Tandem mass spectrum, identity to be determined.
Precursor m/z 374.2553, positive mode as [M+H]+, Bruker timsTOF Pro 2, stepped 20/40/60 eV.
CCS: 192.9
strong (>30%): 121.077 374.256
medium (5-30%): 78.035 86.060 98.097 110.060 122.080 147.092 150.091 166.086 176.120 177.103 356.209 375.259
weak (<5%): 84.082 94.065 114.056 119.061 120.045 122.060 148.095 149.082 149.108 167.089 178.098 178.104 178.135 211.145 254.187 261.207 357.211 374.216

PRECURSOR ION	C20H32N5O2+
FORMULA	C20H31N5O2
SMILES	C1NCCOC1C(=O)N1CCCC(CN2CCN(c3ccccn3)CC2)C1
